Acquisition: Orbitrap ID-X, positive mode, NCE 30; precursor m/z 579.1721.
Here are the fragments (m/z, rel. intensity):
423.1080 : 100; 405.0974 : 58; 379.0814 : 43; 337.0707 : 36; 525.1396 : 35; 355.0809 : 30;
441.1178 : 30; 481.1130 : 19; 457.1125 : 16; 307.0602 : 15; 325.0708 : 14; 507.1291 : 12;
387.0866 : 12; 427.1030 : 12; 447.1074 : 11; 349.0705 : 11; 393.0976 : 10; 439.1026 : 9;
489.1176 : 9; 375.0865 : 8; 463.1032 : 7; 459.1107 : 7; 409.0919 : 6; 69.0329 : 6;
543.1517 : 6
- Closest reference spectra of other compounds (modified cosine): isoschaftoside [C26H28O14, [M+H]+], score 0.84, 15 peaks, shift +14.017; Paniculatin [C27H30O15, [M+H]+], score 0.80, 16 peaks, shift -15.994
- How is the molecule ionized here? [M+H]+
- Molecular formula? C27H30O14
- Exercise: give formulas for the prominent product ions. 525.1396 C27H25O11+; 423.1080 C23H19O8+; 405.0974 C23H17O7+; 379.0814 C21H15O7+; 337.0707 C19H13O6+
- Which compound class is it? Flavonoids
- Elucidated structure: CC1OC(c2c(O)c(C3OC(CO)C(O)C(O)C3O)c3oc(-c4ccc(O)cc4)cc(=O)c3c2O)C(O)C(O)C1O
- Name: Isoviolanthin
- Occurs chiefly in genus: Angiopteris
